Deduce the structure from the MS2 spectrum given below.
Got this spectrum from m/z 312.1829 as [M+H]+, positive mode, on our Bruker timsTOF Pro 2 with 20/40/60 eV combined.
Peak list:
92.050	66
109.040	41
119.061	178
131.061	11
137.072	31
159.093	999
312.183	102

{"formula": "C17H21N5O", "smiles": "CCn1nc(C)cc1C(=O)NC(C)(C)c1nc2ccccc2[nH]1"}
